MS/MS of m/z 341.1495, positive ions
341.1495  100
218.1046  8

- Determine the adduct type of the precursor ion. [M+H]+
- What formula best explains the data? C19H20N2O4
- Substructures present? phenol, methoxy, benzene ring, pyrazole
- Which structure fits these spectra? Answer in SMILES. CCOc1ccc(-c2n[nH]c(C)c2Oc2cccc(OC)c2)c(O)c1
- MS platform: Orbitrap ID-X
- CE: 20% (normalized)
